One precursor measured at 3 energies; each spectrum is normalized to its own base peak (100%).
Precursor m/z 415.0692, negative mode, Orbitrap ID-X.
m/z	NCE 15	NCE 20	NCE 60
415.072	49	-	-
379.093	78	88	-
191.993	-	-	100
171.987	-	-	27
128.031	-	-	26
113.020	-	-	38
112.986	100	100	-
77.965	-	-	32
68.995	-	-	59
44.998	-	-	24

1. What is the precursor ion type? [M+Cl]-
2. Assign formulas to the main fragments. 379.093 C18H17F2N2O3S-, 171.987 C6H3FNO2S-, 113.020 C6H3F2-, 77.965 NO2S-
3. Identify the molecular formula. C18H18F2N2O3S
4. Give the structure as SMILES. C1CN(S(=O)(=O)c2cccc(F)c2F)CCC1C(=O)Nc1ccccc1
